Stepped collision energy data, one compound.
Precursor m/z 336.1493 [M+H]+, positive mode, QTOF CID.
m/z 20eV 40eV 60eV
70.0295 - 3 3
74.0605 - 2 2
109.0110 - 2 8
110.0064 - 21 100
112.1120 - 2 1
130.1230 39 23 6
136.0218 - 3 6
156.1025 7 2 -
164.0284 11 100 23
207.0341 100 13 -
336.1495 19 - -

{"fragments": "207.0341 C8H7N4OS+, 164.0284 C7H6N3S+, 130.1230 C7H16NO+", "formula": "C15H21N5O2S", "smiles": "CCCC1CN(C(=O)NCc2nc(-c3cccs3)n[nH]2)CCO1"}
